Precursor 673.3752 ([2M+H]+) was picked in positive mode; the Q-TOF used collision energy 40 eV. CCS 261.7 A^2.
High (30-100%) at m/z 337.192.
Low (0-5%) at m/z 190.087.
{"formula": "C21H24N2O2", "fragments": "337.192 C21H25N2O2+", "smiles": "CCCNC(=O)c1cccc(C(=O)N2CCc3cc(C)c(C)cc32)c1"}
